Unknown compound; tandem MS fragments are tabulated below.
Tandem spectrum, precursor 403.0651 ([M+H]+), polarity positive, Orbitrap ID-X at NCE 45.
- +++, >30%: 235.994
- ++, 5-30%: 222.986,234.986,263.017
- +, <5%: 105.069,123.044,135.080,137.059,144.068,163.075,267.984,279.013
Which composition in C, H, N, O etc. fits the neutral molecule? C19H19BrN2O3. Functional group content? alcohol, methoxy, benzene ring, imidazole, aryl bromide. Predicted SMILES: COc1ccc(OCC(O)Cn2cnc(-c3ccc(Br)cc3)c2)cc1.
